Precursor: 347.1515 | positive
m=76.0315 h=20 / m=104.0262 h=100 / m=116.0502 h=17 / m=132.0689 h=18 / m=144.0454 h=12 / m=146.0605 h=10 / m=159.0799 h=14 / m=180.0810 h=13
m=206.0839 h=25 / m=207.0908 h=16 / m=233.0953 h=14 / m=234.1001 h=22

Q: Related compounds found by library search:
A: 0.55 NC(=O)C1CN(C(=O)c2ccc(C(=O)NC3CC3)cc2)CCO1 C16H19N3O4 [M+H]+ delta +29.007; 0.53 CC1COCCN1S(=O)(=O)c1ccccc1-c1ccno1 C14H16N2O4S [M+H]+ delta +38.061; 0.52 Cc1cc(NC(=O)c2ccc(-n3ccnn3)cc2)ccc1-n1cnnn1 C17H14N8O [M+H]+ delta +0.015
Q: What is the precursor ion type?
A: [M+H]+
Q: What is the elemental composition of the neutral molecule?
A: C20H18N4O2
Q: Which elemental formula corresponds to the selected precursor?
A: C20H19N4O2+
Q: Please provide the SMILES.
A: O=C(Nc1cccc(-n2ccnc2)c1)c1ccc(C(=O)NC2CC2)cc1
Q: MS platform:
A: Bruker timsTOF Pro 2
Q: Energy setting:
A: 60 eV
